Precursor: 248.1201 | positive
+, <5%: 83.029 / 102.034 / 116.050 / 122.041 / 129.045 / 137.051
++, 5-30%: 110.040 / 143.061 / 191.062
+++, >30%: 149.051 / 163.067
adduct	[M+H]+
neutral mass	247.1121
formula	C13H14FN3O
smiles	O=C(CCc1nc2c(F)cccc2[nH]1)NC1CC1
instrument	Bruker timsTOF Pro 2
collision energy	40 eV
ccs	155.4
